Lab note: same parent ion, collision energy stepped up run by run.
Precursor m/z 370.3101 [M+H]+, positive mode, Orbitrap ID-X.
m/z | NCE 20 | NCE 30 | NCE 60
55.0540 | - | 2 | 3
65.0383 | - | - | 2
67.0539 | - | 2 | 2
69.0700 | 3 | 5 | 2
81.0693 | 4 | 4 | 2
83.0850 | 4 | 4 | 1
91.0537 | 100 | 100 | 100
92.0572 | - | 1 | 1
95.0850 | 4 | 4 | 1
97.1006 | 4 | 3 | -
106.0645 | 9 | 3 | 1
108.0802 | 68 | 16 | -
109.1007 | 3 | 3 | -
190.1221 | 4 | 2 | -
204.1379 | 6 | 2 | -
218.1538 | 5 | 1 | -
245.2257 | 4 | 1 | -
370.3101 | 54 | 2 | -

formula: C25H39NO
class: Lipids and lipid-like molecules > Fatty Acyls
np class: Fatty acids; Fatty amides
name: N-Benzyl Linoleamide
smiles: CCCCCC=CCC=CCCCCCCCC(=O)NCc1ccccc1
main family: Brassicaceae
